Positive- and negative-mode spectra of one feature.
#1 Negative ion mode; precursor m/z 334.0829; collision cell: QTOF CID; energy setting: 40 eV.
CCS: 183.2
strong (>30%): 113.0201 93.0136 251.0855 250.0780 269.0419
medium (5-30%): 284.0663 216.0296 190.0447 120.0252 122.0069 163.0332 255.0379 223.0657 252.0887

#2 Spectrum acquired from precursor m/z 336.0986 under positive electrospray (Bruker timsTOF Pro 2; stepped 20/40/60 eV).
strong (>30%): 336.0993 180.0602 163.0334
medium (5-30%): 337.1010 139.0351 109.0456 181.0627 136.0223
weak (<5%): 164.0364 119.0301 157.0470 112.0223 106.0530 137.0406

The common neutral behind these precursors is 335.0902 from 334.0829 as [M-H]-, 335.0913 from 336.0986 as [M+H]+.
formula: C16H15F2N3OS
fragments: from the [M+H]+ precursor, 139.0351 C8H5F2+
smiles: c1(C)nc(NC(CO)c2ccc(F)cc2F)c2c(C)csc2n1
